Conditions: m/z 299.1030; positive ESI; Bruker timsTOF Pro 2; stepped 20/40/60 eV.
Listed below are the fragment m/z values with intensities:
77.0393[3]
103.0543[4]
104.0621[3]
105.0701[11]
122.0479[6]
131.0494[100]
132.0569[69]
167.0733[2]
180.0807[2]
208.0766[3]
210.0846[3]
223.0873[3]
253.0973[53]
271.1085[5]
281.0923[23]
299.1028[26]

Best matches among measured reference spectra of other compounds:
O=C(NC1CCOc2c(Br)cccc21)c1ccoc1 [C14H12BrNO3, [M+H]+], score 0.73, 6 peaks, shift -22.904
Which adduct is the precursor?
[M+H]+
Neutral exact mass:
298.0954
Best-fit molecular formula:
C16H14N2O4
Assign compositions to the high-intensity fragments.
281.0923 C16H13N2O3+; 271.1085 C15H15N2O3+; 253.0973 C15H13N2O2+; 132.0569 C9H8O+; 131.0494 C9H7O+; 122.0479 C6H6N2O+; 105.0701 C8H9+; 103.0543 C8H7+
Putative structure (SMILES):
c1cccc2c1OCC(NC(=O)c1ccc(C(=O)O)nc1)C2
